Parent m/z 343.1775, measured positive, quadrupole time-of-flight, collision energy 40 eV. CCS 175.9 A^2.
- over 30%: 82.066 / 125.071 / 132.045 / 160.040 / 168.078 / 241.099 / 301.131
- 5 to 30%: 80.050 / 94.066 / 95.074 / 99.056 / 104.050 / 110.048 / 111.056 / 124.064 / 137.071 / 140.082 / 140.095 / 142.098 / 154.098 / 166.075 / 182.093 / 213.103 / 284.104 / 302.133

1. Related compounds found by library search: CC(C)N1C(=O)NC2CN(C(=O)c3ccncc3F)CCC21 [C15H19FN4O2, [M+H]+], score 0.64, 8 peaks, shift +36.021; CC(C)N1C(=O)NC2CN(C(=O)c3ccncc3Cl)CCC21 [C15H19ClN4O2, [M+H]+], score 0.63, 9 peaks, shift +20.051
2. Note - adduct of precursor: [M+H]+
3. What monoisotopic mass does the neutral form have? 342.1692
4. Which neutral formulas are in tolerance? C9H24FN8O3P (+2.7 ppm), C18H22N4O3 (+3.0 ppm), C14H28ClFN2O4 (-5.7 ppm); 46 CHNOPSFCl formulas within 10 ppm
5. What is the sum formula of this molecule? C18H22N4O3
6. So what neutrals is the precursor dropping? C3H6 (propene) to 301.131
7. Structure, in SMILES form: CC(C)N1C(=O)NC2CN(C(=O)COc3ccccc3C#N)CCC21
